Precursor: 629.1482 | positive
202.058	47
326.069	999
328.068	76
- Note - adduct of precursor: [2M+Na]+
- What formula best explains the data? C13H13N5O2S
- Elemental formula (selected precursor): C26H26N10NaO4S2+
- MS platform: Bruker timsTOF Pro 2
- Collision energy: 20/40/60 eV combined
- Collision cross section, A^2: 225.0
